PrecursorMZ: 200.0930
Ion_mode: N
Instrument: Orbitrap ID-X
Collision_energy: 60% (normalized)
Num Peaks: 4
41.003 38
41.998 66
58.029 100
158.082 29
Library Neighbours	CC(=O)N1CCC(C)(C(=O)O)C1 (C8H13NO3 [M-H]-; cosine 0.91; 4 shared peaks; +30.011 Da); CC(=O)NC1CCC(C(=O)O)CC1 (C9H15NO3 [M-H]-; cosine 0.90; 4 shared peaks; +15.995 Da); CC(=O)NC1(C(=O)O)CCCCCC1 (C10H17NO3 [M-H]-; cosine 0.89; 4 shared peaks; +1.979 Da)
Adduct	[M-H]-
Formula	C9H15NO4
Fragments	58.029 C2H4NO-; 41.998 CNO-; 41.003 C2HO-
Smiles	CC(=O)NC(C(=O)O)C1CCOCC1
